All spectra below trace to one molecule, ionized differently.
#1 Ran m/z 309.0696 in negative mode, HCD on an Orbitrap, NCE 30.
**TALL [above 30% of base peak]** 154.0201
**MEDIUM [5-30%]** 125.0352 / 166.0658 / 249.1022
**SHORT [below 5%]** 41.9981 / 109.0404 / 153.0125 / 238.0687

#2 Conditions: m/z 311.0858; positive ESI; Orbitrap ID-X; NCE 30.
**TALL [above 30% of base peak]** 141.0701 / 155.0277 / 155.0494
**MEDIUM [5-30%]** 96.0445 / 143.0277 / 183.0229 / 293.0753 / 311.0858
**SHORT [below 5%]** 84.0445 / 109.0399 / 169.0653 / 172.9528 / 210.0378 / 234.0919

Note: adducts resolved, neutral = 310.0769 from 309.0696 as [M-H]-, 310.0785 from 311.0858 as [M+H]+.
Assigned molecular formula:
C17H14N2O2S
Annotate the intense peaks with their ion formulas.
from the [M+H]+ precursor, 293.0753 C17H13N2OS+, 155.0494 C11H7O+, 155.0277 C6H7N2OS+, 143.0277 C5H7N2OS+, 141.0701 C11H9+
Based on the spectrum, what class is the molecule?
Benzenoids > Naphthalenes
SMILES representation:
Cc1cc(=O)nc(SCC(=O)c2cccc3ccccc23)[nH]1
